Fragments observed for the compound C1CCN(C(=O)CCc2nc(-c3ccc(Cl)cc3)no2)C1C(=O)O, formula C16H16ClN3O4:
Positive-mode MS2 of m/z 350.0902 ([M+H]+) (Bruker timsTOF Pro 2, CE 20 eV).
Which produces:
116.0713; 88 | 124.0764; 22 | 170.0828; 41 | 198.0771; 999 | 207.0329; 257 | 235.0278; 798 | 304.0850; 80 | 350.0914; 335
